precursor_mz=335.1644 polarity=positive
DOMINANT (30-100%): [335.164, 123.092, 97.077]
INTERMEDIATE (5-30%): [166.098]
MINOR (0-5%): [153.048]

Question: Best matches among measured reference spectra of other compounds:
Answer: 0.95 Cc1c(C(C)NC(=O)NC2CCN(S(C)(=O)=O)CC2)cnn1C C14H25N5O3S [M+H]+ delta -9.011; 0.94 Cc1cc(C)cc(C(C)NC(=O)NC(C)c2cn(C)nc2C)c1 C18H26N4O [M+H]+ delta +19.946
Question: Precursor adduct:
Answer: [M+H]+
Question: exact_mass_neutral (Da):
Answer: 334.1560
Question: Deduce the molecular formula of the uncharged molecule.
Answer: C17H23ClN4O
Question: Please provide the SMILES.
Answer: Cc1nn(C)cc1C(C)NC(=O)NC(C)(C)c1cccc(Cl)c1
Question: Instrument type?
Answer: Bruker timsTOF Pro 2
Question: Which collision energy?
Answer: 20 eV
Question: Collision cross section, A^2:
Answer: 177.1
